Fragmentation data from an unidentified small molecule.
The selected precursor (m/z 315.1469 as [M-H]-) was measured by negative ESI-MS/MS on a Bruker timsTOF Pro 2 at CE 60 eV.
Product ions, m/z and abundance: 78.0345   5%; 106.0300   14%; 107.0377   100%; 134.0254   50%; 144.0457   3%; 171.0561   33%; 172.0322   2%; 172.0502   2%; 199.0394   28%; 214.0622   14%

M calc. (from [M-H]-): 315.1469 + 1.0073 = 316.1542 Da
A 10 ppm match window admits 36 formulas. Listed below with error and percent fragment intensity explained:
C9H20N10OS -0.2 ppm, 86%
C16H20N4O3 +2.0 ppm, 99%
C10H21N8O2P +5.3 ppm, 86%
C9H17FN10O2 +6.9 ppm, 99%
Tied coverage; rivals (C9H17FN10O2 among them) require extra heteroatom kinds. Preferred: C16H20N4O3, +2.0 ppm, RDBE 9.
Subformula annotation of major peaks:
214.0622 C11H8N3O2-, loss of C5H11NO
171.0561 C10H7N2O-, loss of C6H12N2O2
134.0254 C7H4NO2-, loss of C9H15N3O
106.0300 C6H4NO-, loss of C10H15N3O2
78.0345 C5H4N-, loss of C11H15N3O3
Fragment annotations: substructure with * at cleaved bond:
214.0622 *Oc1ccc(NC(=O)c2cnn(C)c2)cc1
134.0254 *Oc1ccc(NC(*)=O)cc1
106.0300 *Nc1ccc(O*)cc1
Everything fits 1-methyl-N-(4-{[(propan-2-yl)carbamoyl]methoxy}phenyl)-1H-pyrazole-4-carboxamide, C16H20N4O3, SMILES CC(C)NC(=O)COc1ccc(NC(=O)c2cnn(C)c2)cc1.
